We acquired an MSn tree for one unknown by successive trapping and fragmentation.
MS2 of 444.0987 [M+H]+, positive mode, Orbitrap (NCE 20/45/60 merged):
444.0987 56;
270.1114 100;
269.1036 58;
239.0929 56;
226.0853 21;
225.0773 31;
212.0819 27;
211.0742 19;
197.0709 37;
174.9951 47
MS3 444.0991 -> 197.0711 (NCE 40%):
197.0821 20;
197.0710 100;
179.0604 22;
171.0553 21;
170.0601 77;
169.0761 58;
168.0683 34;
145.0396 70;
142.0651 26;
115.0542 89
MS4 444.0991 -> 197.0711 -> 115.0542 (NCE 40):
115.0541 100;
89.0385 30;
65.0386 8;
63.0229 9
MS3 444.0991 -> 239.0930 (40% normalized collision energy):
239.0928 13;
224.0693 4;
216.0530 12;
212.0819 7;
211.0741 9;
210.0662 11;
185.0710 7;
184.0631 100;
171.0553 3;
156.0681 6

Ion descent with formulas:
C21H20Cl2N5O2+ -(C8H9Cl2NO)-> C13H11N4O+
FORMULA	C21H19Cl2N5O2
SMILES	CC(Oc1ccc2[nH]nc(C=Cc3cnn(CCO)c3)c2c1)c1c(Cl)cncc1Cl
